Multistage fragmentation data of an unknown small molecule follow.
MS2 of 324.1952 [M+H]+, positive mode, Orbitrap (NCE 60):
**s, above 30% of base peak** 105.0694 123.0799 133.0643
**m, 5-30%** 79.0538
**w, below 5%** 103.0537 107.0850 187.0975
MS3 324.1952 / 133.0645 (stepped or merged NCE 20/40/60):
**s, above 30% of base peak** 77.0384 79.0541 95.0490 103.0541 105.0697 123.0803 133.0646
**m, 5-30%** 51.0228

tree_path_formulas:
C21H26NO2+, minus C12H17NO gives C9H9O+
- Formula: C21H25NO2
- Candidate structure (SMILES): c1cccc(C2(CNC(=O)c3cc(C)cc(C)c3)CCOCC2)c1
